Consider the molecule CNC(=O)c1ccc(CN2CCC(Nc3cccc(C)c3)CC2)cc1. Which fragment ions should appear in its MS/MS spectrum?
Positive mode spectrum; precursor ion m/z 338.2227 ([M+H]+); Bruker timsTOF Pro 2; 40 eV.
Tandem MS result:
# STRONG (over 30%)
120.082 / 148.077
# MEDIUM (5 to 30%)
231.149
# WEAK (up to 5%)
83.073
Ion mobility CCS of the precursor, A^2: 187.2
